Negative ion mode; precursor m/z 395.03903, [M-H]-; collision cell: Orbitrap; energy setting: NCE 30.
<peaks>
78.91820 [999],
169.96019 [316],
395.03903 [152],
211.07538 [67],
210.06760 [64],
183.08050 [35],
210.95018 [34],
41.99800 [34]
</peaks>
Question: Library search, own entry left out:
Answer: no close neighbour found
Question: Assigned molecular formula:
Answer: C20H17BrN2O2
Question: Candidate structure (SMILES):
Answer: C(O)(C(=O)NNc1ccccc1Br)(c1ccccc1)c1ccccc1
